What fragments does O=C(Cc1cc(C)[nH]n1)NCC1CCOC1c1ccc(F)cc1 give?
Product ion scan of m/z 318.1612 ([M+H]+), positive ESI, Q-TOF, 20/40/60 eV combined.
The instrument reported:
strong (>30%): 95.061 123.056 152.083
medium (5-30%): 133.045 140.083 146.053 161.077 318.160
weak (<5%): 93.058 109.045 119.061
